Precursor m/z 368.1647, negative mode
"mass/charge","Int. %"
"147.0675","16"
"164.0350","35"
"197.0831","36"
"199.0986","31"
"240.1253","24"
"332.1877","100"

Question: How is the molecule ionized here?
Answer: [M+Cl]-
Question: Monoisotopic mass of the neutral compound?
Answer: 333.1953
Question: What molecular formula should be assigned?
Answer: C20H23N5
Question: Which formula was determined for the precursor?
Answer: C20H23ClN5-
Question: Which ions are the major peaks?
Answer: 332.1877 C20H22N5-, 240.1253 C13H14N5-, 199.0986 C11H11N4-, 197.0831 C11H9N4-, 147.0675 C7H7N4-
Question: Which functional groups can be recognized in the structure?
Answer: tertiary amine, benzene ring, pyrrolidine, pyrimidine
Question: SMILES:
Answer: Cc1cc2ncnc(N3CC4CN(Cc5ccccc5)CC4C3)c2[nH]1
Question: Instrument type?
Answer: Orbitrap ID-X, MSn scans merged into one pseudo-MS2
Question: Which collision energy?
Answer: NCE 15/20/40/60 merged
